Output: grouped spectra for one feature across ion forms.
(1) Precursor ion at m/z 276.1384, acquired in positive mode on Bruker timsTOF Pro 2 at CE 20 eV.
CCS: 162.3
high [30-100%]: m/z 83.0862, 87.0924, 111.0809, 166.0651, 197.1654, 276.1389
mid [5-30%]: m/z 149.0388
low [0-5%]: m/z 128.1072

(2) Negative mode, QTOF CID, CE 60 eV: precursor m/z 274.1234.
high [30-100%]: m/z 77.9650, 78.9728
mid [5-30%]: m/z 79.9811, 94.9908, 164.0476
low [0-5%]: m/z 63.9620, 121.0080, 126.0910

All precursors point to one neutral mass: 275.1311 from 276.1384 as [M+H]+, 275.1307 from 274.1234 as [M-H]-.
What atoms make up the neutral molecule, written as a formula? C11H21N3O3S. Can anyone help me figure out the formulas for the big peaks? from the [M+H]+ precursor, 197.1654 C11H21N2O+, 166.0651 C4H12N3O2S+, 111.0809 C7H11O+, 87.0924 C4H11N2+, 83.0862 C6H11+. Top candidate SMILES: N1(C(=O)CC2CCCC2)CCN(S(N)(=O)=O)CC1.
